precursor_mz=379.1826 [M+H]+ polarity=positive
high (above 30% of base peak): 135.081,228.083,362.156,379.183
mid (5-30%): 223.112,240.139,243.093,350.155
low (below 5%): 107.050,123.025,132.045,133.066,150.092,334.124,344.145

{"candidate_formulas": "C23H23FN2O2 (+2.6 ppm), C20H27ClF4 (+4.2 ppm), C17H31ClF4S (-4.7 ppm), C13H29F3N4OS2 (+4.9 ppm), C15H30ClF3N2OS (+8.9 ppm); 78 CHNOPSFCl formulas within 10 ppm", "formula": "C23H23FN2O2", "fragments": "362.156 C23H21FNO2+, 243.093 C14H12FN2O+, 240.139 C16H18NO+, 228.083 C14H11FNO+, 223.112 C16H15O+", "neutral_losses": "H3N (ammonia) to 362.156", "groups": "amide, secondary amine, benzene ring, aryl fluoride", "smiles": "c1cc(F)ccc1C(=O)Nc1cccc(CNCc2cccc(OCC)c2)c1", "instrument": "Bruker timsTOF Pro 2", "collision_energy": "20 eV", "ccs": "202.4"}
